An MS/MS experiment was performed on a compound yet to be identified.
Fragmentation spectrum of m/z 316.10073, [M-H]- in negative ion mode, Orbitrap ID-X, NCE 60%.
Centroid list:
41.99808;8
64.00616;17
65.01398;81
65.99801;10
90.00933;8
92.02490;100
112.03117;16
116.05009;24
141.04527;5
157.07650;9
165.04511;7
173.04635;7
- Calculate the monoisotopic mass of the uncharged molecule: 317.1088
- What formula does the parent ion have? C15H12F2N5O-
- Assign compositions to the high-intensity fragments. 165.04511 C11H5N2-, 157.07650 C10H9N2-, 112.03117 C4H3FN3-, 92.02490 C4H2N3-, 90.00933 C4N3-, 65.01398 C3HN2-, 64.00616 C3N2-, 41.99808 CNO-
- Composition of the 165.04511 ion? C11H5N2-
- From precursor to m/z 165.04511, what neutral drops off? C4H7F2N3O
- Diagnostic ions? 41.99808 = cyanate
- Formula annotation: C15H13F2N5O
- From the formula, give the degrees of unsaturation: 11
- Groups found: amide, benzene ring, pyrazole
- SMILES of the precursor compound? Cc1nn(-c2ccccc2)cc1C(=O)Nc1cnn(C(F)F)c1
